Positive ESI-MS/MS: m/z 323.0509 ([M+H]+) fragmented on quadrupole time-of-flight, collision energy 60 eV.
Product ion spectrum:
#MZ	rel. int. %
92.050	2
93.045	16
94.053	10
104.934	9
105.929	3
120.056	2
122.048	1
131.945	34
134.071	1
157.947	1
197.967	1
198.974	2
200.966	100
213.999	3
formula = C13H15BrN4O
name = 4-bromo-N,1,5-trimethyl-N-(5-methylpyridin-2-yl)-1H-pyrazole-3-carboxamide
smiles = Cc1ccc(N(C)C(=O)c2nn(C)c(C)c2Br)nc1
